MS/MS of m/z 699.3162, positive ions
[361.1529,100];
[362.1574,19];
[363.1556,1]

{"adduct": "[2M+Na]+", "formula": "C20H22N2O3", "precursor_ion": "C40H44N4NaO6+", "fragments": "361.1529 C20H22N2NaO3+", "instrument": "Bruker timsTOF Pro 2", "collision_energy": "60 eV", "ccs": "266.1"}
